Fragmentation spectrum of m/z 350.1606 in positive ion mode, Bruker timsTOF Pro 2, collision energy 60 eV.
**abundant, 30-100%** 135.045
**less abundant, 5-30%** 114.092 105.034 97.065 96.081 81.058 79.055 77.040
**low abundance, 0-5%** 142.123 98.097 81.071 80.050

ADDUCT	[M+H]+
FORMULA	C18H23NO6
FRAGMENTS	135.045 C8H7O2+, 114.092 C6H12NO+, 105.034 C7H5O+, 97.065 C6H9O+, 96.081 C6H10N+, 81.058 C5H7N+, 79.055 C6H7+, 77.040 C6H5+
DIAGNOSTIC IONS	135.045 = methylenedioxybenzyl or methoxybenzoyl; 77.040 = phenyl
RDBE	8
GROUPS	carboxylic acid, amide, benzene ring
SMILES	CCOC1CC(NC(=O)Cc2ccc3c(c2)OCO3)(C(=O)O)C1(C)C
NAME	1-[2-(1,3-dioxaindan-5-yl)acetamido]-3-ethoxy-2,2-dimethylcyclobutane-1-carboxylic acid
